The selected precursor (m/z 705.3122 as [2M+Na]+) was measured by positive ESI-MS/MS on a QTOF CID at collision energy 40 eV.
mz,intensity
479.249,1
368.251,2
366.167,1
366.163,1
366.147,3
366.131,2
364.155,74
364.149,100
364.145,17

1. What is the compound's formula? C16H19N7O2
2. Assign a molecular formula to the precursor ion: C32H38N14NaO4+
3. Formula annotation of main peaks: 364.149 C16H19N7NaO2+
